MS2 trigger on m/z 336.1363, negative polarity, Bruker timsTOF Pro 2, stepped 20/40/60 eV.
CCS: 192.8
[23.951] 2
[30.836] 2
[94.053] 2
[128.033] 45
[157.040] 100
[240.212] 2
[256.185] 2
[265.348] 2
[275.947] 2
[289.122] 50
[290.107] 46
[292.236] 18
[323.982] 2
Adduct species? [M-H]-
What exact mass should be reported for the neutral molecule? 337.1426
What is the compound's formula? C19H19N3O3
Q: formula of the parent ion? C19H18N3O3-
Tentative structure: N#Cc1cccc(CNC(=O)N2CCOC(c3cccc(O)c3)C2)c1
Compound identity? N-[(3-cyanophenyl)methyl]-2-(3-hydroxyphenyl)morpholine-4-carboxamide
